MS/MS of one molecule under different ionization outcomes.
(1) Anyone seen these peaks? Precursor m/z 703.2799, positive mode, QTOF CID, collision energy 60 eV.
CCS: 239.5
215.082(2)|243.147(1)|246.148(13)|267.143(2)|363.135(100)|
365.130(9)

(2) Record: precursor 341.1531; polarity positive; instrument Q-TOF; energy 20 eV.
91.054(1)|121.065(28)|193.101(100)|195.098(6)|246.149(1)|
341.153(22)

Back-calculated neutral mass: 340.1453 from 703.2799 as [2M+Na]+; 340.1458 from 341.1531 as [M+H]+.
Which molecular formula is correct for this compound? C16H24N2O4S
Write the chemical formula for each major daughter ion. from the [M+H]+ precursor, 121.065 C8H9O+
Assigned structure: COc1ccccc1CC(=O)N1CCCCC1CNS(C)(=O)=O
